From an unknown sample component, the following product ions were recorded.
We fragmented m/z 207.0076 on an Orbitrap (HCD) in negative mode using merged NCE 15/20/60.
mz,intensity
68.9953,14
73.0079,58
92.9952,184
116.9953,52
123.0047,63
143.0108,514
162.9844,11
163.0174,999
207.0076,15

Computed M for [M-H]-: 207.0076 + 1.0073 = 208.0149
Within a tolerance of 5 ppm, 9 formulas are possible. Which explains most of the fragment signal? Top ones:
C8H4F4O2 +0.6 ppm, 99%
C7H5N4O2P -0.7 ppm, 56%
C5H8N2O5S -2.5 ppm, 53%
Anyone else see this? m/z 143.0108 fits C7H2F3- from C8H4F4O2 but nothing from C7H5N4O2P.
The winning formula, C8H4F4O2, shows a +0.6 ppm deviation and RDBE 5.
Observed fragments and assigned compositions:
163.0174 C7H3F4-, loss of carbon dioxide (CO2)
143.0108 C7H2F3-, loss of CHFO2
123.0047 C7HF2-, loss of CH2F2O2
73.0079 C6H-, loss of C2H2F4O2
Which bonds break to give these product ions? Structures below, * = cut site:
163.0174 *c1c(F)cccc1C(F)(F)F
Result: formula C8H4F4O2, SMILES FC(F)(F)c1cccc(F)c1C(=O)O
